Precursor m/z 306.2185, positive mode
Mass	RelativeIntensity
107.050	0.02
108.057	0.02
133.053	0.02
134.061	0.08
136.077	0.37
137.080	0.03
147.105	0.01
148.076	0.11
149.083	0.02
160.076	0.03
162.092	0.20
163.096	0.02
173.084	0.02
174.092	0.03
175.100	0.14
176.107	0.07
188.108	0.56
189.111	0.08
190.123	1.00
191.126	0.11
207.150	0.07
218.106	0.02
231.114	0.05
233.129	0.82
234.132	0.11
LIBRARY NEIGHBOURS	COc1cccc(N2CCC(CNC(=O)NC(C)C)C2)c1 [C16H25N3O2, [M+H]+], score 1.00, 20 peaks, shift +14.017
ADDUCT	[M+H]+
NEUTRAL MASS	305.2103
CANDIDATE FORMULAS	C17H27N3O2 (+2.9 ppm), C16H32ClNO2 (-3.1 ppm), C10H24FN9O (+8.0 ppm); 9 CHNOPSFCl formulas within 10 ppm
FORMULA	C17H27N3O2
SMILES	CCC(C)NC(=O)NCC1CCN(c2cccc(OC)c2)C1
INSTRUMENT	Bruker timsTOF Pro 2
COLLISION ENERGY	40 eV
CCS	175.2
